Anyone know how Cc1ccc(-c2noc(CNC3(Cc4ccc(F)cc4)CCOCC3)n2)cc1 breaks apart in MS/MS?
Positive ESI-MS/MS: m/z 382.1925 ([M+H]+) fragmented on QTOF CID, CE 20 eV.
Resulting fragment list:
mz,intensity,formula
109.045,11,C7H6F+
133.076,50,C8H9N2+
147.061,27,C10H8F+
149.076,3,C10H10F+
161.071,5,C9H9N2O+
175.092,31,C12H12F+
190.098,100,C10H12N3O+
193.103,12,C12H14FO+
222.129,5,C13H17FNO+
